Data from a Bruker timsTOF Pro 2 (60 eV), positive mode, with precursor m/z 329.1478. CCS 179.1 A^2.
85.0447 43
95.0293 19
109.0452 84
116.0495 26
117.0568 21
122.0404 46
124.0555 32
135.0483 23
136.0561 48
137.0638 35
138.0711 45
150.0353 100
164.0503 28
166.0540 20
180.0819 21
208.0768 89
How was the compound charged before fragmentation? [M+H]+. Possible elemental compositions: C16H19F3N2O2 (+2.0 ppm), C14H30ClO2PS (+3.8 ppm), C13H26ClFN2O2S (+5.4 ppm), C10H22ClFN6O3 (-6.3 ppm); 49 CHNOPSFCl formulas within 10 ppm. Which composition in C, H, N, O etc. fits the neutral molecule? C16H19F3N2O2. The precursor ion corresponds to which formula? C16H20F3N2O2+. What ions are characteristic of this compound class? 109.0452 = fluorobenzyl. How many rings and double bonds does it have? 7. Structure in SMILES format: O=C(NCC1CC(F)(F)C1)c1ccc(N2CCOCC2)c(F)c1.
